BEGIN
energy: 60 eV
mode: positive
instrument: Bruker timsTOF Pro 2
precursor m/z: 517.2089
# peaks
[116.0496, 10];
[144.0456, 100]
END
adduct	[2M+H]+
formula	C14H14N2O3
rdbe	9
smiles	O=C(O)CN(C(=O)c1ccc2[nH]ccc2c1)C1CC1
name	2-[N-cyclopropyl-1-(1H-indol-5-yl)formamido]acetic acid
